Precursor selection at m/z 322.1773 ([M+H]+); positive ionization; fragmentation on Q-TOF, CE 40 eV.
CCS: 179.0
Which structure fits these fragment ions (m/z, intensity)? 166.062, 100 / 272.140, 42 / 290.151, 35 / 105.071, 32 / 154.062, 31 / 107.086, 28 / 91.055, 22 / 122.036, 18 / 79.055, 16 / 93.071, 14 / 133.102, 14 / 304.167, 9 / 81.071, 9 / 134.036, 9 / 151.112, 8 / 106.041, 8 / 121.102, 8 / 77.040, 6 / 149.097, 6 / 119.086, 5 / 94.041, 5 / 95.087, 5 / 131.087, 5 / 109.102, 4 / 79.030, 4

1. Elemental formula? C16H23N3O4
2. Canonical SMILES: COC(=O)c1ccc(NCC2CCC3(CCOCC3)C2O)nn1
